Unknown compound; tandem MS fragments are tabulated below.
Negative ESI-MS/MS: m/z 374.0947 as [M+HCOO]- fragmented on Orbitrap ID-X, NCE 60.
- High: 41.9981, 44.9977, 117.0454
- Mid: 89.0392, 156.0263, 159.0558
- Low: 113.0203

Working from [M+HCOO]-: M = 374.0947 - 44.9982 = 329.0965 Da.
Mass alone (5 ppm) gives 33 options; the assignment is C17H13F2N3O2, error -3.3 ppm, RDBE 12.
Can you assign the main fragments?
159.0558 C9H7N2O-, loss of C9H7F2NO3
156.0263 C7H4F2NO-, loss of C11H10N2O3
117.0454 C7H5N2-, loss of C11H9F2NO4
113.0203 C6H3F2-, loss of C12H11N3O4
41.9981 CNO-, loss of C17H14F2N2O3; cyanate
Correct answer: O=C(NCCc1nnc(-c2ccccc2)o1)c1ccc(F)c(F)c1 with formula C17H13F2N3O2
